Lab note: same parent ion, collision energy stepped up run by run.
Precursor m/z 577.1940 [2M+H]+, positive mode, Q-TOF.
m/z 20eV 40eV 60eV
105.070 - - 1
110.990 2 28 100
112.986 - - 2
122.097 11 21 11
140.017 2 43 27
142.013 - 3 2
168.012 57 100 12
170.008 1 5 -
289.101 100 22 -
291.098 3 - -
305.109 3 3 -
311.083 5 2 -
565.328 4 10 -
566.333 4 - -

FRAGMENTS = 168.012 C7H6NO2S+, 140.017 C6H6NOS+, 122.097 C8H12N+, 110.990 C5H3OS+
FORMULA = C15H16N2O2S
SMILES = Cc1cccc(C)c1NC(=O)CNC(=O)c1cccs1
